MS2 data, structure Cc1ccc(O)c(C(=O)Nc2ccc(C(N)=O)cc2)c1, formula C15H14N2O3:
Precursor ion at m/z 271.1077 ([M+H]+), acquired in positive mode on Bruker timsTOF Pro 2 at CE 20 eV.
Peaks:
strong (>30%): 135.045 [C8H7O2+] 137.071 [C7H9N2O+] 271.108 [C15H15N2O3+]
medium (5-30%): 94.066 [C6H8N+] 120.045 [C7H6NO+] 228.103 [C14H14NO2+]
weak (<5%): 163.051 [C8H7N2O2+]
